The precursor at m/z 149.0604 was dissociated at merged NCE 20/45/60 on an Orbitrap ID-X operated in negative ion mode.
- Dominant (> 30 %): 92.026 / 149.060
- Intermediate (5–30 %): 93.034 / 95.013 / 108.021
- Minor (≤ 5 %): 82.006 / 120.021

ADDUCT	[M-H]-
FORMULA	C9H10O2
SMILES	CCC(=O)c1ccc(O)cc1
NAME	4'-Hydroxypropiophenone
